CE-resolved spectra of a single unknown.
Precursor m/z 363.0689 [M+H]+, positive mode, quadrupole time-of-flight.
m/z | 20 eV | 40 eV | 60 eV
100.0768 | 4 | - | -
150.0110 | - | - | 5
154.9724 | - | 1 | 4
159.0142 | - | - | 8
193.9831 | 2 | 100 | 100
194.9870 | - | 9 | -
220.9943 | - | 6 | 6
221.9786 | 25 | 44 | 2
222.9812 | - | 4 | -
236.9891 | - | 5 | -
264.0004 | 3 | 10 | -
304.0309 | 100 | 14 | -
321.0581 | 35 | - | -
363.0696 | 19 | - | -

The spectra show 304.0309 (C14H11ClN3OS+) as the strongest signal at low energy, with 193.9831 (C9H5ClNS+) taking its place at high energy.
FRAGMENTS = 321.0581 C14H14ClN4OS+, 304.0309 C14H11ClN3OS+, 193.9831 C9H5ClNS+
FORMULA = C16H15ClN4O2S
SMILES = CC(=O)NC(C)(C)c1noc(-c2cnc(-c3ccccc3Cl)s2)n1
